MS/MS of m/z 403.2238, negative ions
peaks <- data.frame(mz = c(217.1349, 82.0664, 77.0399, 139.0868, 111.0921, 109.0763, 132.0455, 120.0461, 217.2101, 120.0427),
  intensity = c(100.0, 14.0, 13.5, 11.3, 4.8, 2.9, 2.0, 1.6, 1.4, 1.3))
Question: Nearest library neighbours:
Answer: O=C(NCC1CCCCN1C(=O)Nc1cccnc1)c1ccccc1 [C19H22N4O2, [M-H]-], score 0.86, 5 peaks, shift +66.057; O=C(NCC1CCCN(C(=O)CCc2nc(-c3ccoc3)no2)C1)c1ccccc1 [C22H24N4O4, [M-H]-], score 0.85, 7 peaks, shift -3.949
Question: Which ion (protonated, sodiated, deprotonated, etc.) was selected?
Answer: [M+HCOO]-
Question: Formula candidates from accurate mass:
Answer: C21H30N2O3 (-0.1 ppm), C17H34F3O2P (+2.1 ppm), C21H33ClF2 (+4.8 ppm), C17H34N4S2 (+8.7 ppm), C22H28F2N2 (+9.9 ppm); 28 CHNOPSFCl formulas within 10 ppm
Question: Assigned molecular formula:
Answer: C21H30N2O3
Question: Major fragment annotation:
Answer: 217.1349 C13H17N2O-; 82.0664 C5H8N-; 77.0399 C6H5-
Question: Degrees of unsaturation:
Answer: 8
Question: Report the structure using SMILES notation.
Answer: O=C(NCC1CCCN(C(=O)CCC2CCOCC2)C1)c1ccccc1
Question: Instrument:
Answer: Bruker timsTOF Pro 2
Question: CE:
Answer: 60 eV
Question: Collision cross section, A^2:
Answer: 198.2
